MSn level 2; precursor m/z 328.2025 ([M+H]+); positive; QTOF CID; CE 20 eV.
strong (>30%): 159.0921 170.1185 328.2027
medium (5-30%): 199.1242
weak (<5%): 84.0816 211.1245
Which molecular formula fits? C19H25N3O2. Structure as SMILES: Cc1[nH]c(C2CCCN2CC2(CO)COC2)nc1-c1ccccc1.
